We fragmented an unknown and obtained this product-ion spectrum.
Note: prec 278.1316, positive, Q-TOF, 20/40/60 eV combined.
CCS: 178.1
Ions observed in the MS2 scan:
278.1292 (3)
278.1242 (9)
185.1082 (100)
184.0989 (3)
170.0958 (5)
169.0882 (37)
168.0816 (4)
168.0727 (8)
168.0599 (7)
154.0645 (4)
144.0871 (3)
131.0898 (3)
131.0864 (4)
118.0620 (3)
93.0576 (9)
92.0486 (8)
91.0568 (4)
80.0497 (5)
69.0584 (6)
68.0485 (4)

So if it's [M+H]+, the molecule itself is 278.1316 - 1.0073 = 277.1243 Da.
19 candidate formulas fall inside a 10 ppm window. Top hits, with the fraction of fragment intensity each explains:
C14H19N3OS -2.0 ppm, 97%
C7H16FN9S +3.5 ppm, 99%
C11H20FN3O2S -6.1 ppm, 97%
Fragment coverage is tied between C14H19N3OS and C7H16FN9S; the assignment is C14H19N3OS (-2.0 ppm, RDBE 7).
With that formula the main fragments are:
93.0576 C6H7N+, loss of C8H13N2OS
92.0486 C6H6N+, loss of C8H14N2OS
69.0584 C4H7N+, loss of C10H13N2OS
68.0485 C4H6N+, loss of C10H14N2OS
On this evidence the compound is 4-[4-(1,2,5-trimethyl-1H-pyrrol-3-yl)-1,3-thiazol-2-yl]morpholine (C14H19N3OS), SMILES Cc1cc(-c2csc(N3CCOCC3)n2)c(C)n1C.
